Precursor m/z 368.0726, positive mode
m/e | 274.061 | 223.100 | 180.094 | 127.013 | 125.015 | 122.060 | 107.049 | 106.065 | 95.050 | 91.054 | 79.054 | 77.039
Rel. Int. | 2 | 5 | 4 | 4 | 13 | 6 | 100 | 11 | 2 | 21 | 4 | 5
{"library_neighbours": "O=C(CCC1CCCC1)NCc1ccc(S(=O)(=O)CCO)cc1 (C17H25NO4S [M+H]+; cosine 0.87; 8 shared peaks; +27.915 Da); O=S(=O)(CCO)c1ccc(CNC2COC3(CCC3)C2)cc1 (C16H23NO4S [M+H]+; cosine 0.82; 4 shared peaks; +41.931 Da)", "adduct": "[M+H]+", "candidate_formulas": "C10H24Cl2N3O3PS (+0.1 ppm), C17H18ClNO4S (+2.2 ppm), C19H9N7S (+3.6 ppm), C10H13Cl2F2N9 (+3.9 ppm), C14H17F3NO3PS (+9.4 ppm); 135 CHNOPSFCl formulas within 10 ppm", "formula": "C17H18ClNO4S", "precursor_ion": "C17H19ClNO4S+", "fragments": "125.015 C7H6Cl+, 106.065 C7H8N+, 91.054 C7H7+, 79.054 C6H7+, 77.039 C6H5+", "diagnostic_ions": "125.015 = chlorobenzyl, 91.054 = benzyl/tropylium, 77.039 = phenyl", "smiles": "c1cc(S(=O)(=O)CCO)ccc1CNC(=O)Cc1ccccc1Cl", "instrument": "Bruker timsTOF Pro 2", "collision_energy": "40 eV", "ccs": "189.6"}
